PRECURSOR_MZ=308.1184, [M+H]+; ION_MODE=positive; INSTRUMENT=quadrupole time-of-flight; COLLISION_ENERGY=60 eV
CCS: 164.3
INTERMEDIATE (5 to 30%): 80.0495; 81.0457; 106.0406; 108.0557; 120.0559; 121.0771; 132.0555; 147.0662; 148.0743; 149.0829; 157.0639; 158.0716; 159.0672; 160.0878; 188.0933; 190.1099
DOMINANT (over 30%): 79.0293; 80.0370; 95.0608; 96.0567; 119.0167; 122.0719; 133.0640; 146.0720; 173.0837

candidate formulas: C8H20F2N3O5P (+0.8 ppm), C13H17N5O2S (+2.7 ppm), C12H22ClN3O2S (-3.3 ppm), C9H17N5O7 (-5.5 ppm), C8H17F4N5OS (+6.9 ppm); 41 CHNOPSFCl formulas within 10 ppm
formula: C13H17N5O2S
smiles: Cc1nn(C2CCS(=O)(=O)C2)c(C)c1Nc1ncccn1
name: 3-{3,5-dimethyl-4-[(pyrimidin-2-yl)amino]-1H-pyrazol-1-yl}-1lambda6-thiolane-1,1-dione
